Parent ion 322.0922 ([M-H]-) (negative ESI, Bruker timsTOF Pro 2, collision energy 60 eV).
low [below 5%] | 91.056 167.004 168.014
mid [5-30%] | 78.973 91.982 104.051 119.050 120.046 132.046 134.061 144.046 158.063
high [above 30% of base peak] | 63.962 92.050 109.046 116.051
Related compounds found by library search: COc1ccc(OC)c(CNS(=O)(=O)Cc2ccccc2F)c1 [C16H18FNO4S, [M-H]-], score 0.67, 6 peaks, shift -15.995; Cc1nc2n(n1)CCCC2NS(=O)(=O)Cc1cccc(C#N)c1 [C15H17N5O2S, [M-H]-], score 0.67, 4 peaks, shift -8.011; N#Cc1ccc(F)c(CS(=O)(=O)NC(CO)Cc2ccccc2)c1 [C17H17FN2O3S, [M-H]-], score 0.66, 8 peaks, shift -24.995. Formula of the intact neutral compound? C16H18FNO3S. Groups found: alcohol; sulfonamide; benzene ring; aryl fluoride. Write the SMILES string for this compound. O=S(=O)(Cc1ccccc1F)NCC(O)Cc1ccccc1.
